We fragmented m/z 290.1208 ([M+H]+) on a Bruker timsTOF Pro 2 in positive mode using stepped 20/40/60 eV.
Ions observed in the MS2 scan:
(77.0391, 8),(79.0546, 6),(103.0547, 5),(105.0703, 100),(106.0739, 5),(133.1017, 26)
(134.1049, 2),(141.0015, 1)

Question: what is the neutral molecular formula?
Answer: C16H19NO2S
Question: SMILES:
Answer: Cc1ccccc1CC(C)NS(=O)(=O)c1ccccc1
Question: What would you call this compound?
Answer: N-[1-(2-methylphenyl)propan-2-yl]benzenesulfonamide
